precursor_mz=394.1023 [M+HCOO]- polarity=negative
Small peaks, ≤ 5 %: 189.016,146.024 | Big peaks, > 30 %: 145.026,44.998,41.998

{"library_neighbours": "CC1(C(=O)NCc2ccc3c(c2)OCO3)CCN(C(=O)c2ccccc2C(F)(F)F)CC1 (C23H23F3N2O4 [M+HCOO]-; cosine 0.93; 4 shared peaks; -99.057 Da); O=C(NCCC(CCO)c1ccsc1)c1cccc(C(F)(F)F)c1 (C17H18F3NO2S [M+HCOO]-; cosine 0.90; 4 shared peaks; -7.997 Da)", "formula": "C17H14F3N3O2", "fragments": "145.026 C7H4F3-; 41.998 CNO-", "diagnostic_ions": "41.998 = cyanate", "rdbe": "11", "smiles": "Cn1nccc1-c1ccc(CNC(=O)c2ccccc2C(F)(F)F)o1", "instrument": "Orbitrap ID-X", "collision_energy": "60% (normalized)"}
